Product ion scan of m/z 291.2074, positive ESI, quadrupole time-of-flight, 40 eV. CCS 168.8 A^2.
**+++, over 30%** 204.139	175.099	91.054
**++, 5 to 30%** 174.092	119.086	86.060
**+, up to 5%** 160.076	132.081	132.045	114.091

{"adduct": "[M+H]+", "neutral_mass": "290.1994", "formula": "C17H26N2O2", "fragments": "204.139 C13H18NO+; 175.099 C11H13NO+; 174.092 C11H12NO+; 132.081 C9H10N+; 119.086 C9H11+; 91.054 C7H7+; 86.060 C4H8NO+", "diagnostic_ions": "91.054 = benzyl/tropylium", "groups": "amide, tertiary amine, benzene ring, morpholine", "smiles": "CCC(C(=O)N(C)CCN1CCOCC1)c1ccccc1"}
